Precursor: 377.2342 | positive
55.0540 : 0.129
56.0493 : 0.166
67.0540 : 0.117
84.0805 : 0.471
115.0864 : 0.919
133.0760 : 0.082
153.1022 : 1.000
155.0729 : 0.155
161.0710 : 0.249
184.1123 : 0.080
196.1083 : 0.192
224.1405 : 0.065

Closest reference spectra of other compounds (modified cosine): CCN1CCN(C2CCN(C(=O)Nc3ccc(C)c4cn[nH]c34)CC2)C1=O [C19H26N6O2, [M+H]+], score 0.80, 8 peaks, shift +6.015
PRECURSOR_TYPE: [M+H]+
Deduce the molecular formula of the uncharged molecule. C20H29FN4O2
Class-specific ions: 84.0805 = tetrahydropyridinium (piperidine type)
SMILES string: CCN1CCN(C2CCN(C(=O)NC(C)Cc3ccccc3F)CC2)C1=O
Which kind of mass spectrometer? Orbitrap ID-X
Energy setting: 60% (normalized)
